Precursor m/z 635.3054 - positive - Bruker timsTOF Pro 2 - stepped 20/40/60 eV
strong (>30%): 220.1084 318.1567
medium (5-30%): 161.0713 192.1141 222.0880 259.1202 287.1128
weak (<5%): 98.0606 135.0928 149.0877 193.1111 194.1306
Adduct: [2M+H]+
Formula: C15H19N5O3
Smiles: CN1C(=O)CC(C(=O)NCc2ccno2)C1c1cnn(C)c1C
